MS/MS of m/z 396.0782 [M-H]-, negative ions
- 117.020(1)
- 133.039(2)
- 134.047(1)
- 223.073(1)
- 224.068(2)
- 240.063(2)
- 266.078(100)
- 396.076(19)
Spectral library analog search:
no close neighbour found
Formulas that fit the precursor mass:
C18H13ClFN7O (+0.2 ppm), C18H12F5N3O2 (+1.3 ppm), C15H13F6N3O3 (-1.6 ppm), C14H15N5O9 (-3.8 ppm), C10H25ClN3O7PS (+3.9 ppm); 91 CHNOPSFCl formulas within 5 ppm
Molecular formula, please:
C18H13ClFN7O
Which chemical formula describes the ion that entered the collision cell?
C18H12ClFN7O-
Interpreted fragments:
266.078 C12H8N7O-
Output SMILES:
Cc1nn(-c2ncnc3nc[nH]c23)c2c1C(c1ccc(F)cc1Cl)CC(=O)N2
Give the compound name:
TM-N1324
MS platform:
Orbitrap ID-X
CE:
NCE 45%
